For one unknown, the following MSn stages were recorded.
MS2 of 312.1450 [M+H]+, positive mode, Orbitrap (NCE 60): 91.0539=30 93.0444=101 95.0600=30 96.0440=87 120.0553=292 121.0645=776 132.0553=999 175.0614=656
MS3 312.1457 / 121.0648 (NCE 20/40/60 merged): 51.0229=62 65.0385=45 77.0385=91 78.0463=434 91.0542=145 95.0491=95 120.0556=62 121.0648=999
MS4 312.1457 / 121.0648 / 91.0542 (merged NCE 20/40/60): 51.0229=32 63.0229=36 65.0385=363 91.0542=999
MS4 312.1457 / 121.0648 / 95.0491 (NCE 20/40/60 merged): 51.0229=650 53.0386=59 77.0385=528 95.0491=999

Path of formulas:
C16H18N5O2+, minus C8H9N5O gives C8H9O+, minus CH2O gives C7H7+
C16H18N5O2+, minus C8H9N5O gives C8H9O+, minus C2H2 gives C6H7O+
1. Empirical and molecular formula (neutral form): C16H17N5O2
2. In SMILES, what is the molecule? COc1ccc(CNC(=O)NCc2nnc3ccccn23)cc1
